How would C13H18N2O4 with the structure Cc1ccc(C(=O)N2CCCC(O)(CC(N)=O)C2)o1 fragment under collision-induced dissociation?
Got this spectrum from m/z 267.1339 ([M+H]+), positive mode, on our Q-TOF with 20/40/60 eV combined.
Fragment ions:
ProductMz	Abund
109.0286	100
167.0822	9
204.1029	11
232.0973	24
249.1237	17
267.1342	7
CCS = 156.4
